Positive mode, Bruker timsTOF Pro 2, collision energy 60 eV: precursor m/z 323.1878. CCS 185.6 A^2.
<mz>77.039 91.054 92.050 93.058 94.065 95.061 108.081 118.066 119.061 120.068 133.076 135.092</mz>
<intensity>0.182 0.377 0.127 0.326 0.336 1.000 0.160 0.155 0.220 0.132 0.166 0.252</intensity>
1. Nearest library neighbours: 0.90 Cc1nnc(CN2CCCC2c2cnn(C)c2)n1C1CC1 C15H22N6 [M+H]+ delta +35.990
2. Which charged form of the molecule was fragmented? [M+H]+
3. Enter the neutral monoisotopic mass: 322.1794
4. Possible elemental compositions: C19H22N4O (+3.6 ppm), C19H30S2 (+5.1 ppm), C16H26N4OS (-6.9 ppm), C12H19FN10 (+8.4 ppm); 23 CHNOPSFCl formulas within 10 ppm
5. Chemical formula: C19H22N4O
6. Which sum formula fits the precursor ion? C19H23N4O+
7. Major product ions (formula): 135.092 C8H11N2+, 95.061 C5H7N2+, 94.065 C6H8N+, 93.058 C6H7N+, 91.054 C7H7+
8. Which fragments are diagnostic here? 77.039 = phenyl
9. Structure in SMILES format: Cc1ccc(-c2cc(CN3CCCC3c3cnn(C)c3)on2)cc1
